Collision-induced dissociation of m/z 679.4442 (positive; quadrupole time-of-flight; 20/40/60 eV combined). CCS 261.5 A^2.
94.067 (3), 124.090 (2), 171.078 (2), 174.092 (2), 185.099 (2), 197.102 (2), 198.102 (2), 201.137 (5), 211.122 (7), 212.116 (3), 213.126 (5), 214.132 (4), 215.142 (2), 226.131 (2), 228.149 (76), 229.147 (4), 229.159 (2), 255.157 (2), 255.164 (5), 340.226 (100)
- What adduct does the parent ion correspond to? [2M+H]+
- Monoisotopic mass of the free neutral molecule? 339.2171
- Determine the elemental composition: C18H25N7
- Precursor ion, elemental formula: C36H51N14+
- Tentative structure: n1cc(NCc2nnnn2C(C)C)c(CCC)n1-c1ccccc1C
